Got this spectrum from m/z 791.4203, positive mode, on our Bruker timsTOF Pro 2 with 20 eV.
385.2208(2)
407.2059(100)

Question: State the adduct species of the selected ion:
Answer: [2M+Na]+
Question: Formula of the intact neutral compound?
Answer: C21H28N4O3
Question: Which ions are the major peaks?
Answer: 407.2059 C21H28N4NaO3+
